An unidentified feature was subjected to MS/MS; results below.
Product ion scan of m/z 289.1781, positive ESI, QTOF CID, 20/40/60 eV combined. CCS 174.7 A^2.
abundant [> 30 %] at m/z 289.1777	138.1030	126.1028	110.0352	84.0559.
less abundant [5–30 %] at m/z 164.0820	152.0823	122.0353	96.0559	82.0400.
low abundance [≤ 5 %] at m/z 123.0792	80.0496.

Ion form [M+H]+; neutral M computed as 289.1781 - 1.0073 = 288.1708.
formula_candidates=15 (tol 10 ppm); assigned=C14H20N6O; error=+3.3 ppm; rdbe=8
Formulas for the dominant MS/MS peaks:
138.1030 C7H12N3+, loss of C7H9N3O
126.1028 C6H12N3+, loss of C8H9N3O
110.0352 C4H4N3O+, loss of C10H17N3
96.0559 C4H6N3+, loss of C10H15N3O
84.0559 C3H6N3+, loss of C11H15N3O
Cleaved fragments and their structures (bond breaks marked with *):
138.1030 *Nc1cc(C2CC2C)n[nH]1
126.1028 *Nc1ccn(C(C)C)n1
Our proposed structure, CC1CC1c1cc(NC(=O)Nc2ccn(C(C)C)n2)[nH]n1, matches the formula C14H20N6O.
